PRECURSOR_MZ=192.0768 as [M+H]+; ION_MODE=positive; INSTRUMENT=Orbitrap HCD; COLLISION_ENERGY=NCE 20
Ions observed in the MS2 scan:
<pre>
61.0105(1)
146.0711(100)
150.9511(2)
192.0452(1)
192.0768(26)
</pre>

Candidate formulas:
C9H9N3O2 (+0.2 ppm)
Which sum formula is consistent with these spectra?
C9H9N3O2
Structure, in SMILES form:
Cc1nn(CC(=O)O)c2ncccc12
